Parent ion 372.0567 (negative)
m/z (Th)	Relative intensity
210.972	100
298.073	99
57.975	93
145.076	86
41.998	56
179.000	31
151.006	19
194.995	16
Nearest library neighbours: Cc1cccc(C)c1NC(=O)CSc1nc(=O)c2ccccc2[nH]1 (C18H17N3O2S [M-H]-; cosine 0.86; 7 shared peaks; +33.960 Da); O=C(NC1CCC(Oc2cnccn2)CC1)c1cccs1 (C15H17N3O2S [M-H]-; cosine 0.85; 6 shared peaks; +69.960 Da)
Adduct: [M-H]-
Monoisotopic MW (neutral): 373.0652
From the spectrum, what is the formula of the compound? C18H16ClN3O2S
Determine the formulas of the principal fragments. 298.073 C16H13ClN3O-; 210.972 C8H4ClN2OS-; 145.076 C9H9N2-; 57.975 CNS-; 41.998 CNO-
Structure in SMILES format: Cc1ccc(C)c(N2C(=O)CSC2=NNC(=O)c2ccccc2Cl)c1
Instrument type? Orbitrap ID-X
Energy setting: NCE 20/30/60 merged
